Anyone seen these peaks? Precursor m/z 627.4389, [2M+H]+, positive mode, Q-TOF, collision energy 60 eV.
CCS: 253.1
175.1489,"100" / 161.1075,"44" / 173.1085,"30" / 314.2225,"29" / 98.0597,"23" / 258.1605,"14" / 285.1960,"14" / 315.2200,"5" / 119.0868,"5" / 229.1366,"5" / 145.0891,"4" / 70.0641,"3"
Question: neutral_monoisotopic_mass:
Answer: 313.2154
Question: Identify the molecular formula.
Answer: C19H27N3O
Question: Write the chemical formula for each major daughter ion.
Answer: 314.2225 C19H28N3O+; 258.1605 C15H20N3O+; 175.1489 C13H19+; 173.1085 C11H13N2+; 161.1075 C10H13N2+
Question: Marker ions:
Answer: 70.0641 = pyrrolinium (proline/pyrrolidine immonium)
Question: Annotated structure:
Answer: Cc1cc(C(C)(C)C)cc(C)c1Cc1noc(C2CCNC2)n1
